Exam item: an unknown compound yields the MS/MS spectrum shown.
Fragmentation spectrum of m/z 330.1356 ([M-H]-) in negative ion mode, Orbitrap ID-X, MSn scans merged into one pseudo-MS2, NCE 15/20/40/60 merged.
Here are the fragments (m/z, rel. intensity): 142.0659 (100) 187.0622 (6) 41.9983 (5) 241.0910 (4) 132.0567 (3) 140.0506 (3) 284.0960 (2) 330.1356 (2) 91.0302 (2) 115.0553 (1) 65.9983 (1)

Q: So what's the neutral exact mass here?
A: 331.1433
Q: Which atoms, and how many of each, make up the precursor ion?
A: C19H16N5O-
Q: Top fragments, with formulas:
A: 187.0622 C9H7N4O-, 142.0659 C10H8N-, 132.0567 C7H6N3-, 41.9983 CNO-
Q: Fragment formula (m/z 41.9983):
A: CNO-
Q: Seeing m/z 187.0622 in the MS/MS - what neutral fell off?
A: C10H9N
Q: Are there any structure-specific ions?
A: 41.9983 = cyanate
Q: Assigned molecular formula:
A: C19H17N5O
Q: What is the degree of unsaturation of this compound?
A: 14
Q: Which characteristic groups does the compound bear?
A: urea, benzene ring, pyridine
Q: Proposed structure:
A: c1ccc2ccccc2c1NC(=O)NCCc1nnc2ccccn12
Q: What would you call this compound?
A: 1-naphthalen-1-yl-3-[2-([1,2,4]triazolo[4,3-a]pyridin-3-yl)ethyl]urea
